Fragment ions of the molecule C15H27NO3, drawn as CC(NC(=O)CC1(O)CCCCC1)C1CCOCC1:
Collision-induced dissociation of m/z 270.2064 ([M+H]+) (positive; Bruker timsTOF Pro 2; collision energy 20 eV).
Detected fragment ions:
85.102 7
95.084 5
97.102 14
113.097 21
123.080 9
130.123 25
156.104 6
252.197 100
